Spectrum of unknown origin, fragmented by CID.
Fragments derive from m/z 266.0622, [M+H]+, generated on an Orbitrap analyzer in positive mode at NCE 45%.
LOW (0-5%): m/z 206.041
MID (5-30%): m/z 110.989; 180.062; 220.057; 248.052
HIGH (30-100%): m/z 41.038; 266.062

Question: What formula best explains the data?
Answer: C13H9F2NO3
Question: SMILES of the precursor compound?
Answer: C1CC1n1cc(C(=O)O)c(=O)c2cc(F)c(F)cc21
